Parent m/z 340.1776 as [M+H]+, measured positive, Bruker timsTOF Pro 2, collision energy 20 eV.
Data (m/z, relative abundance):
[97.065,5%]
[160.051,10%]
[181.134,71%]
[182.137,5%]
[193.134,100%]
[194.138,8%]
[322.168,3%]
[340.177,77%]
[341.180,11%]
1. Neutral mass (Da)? 339.1695
2. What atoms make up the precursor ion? C18H22N5O2+
3. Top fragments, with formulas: 193.134 C11H17N2O+; 181.134 C10H17N2O+; 160.051 C8H6N3O+
4. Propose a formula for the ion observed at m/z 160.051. C8H6N3O+
5. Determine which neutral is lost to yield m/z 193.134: C7H5N3O
6. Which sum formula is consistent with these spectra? C18H21N5O2
7. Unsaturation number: 11
8. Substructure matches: amide; nitrile; pyridine; pyrazole
9. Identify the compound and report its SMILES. CCn1nccc1C1OCCCC1CNC(=O)c1cc(C#N)ccn1
10. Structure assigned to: 4-cyano-N-{[(2R,3S)-2-(1-ethyl-1H-pyrazol-5-yl)oxan-3-yl]methyl}pyridine-2-carboxamide
